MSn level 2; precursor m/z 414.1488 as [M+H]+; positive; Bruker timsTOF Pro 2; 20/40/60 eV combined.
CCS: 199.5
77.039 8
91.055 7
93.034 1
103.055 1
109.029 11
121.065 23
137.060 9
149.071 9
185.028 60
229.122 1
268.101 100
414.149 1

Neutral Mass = 413.1409
Formula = C21H23N3O4S
Fragments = 268.101 C13H18NO3S+, 185.028 C8H9O3S+, 121.065 C8H9O+, 91.055 C7H7+, 77.039 C6H5+
Diagnostic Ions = 77.039 = phenyl
Smiles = CCOc1ccc(S(=O)(=O)N2CCCCC2c2nc(-c3ccccc3)no2)cc1
Name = 1-(4-ethoxybenzenesulfonyl)-2-(3-phenyl-1,2,4-oxadiazol-5-yl)piperidine
